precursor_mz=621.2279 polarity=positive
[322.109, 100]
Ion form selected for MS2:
[2M+Na]+
Best-fit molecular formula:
C14H21NO4S
Which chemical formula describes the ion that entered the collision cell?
C28H42N2NaO8S2+
What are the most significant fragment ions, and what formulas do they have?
322.109 C14H21NNaO4S+
MS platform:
Bruker timsTOF Pro 2
Collision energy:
40 eV
CCS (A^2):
238.7
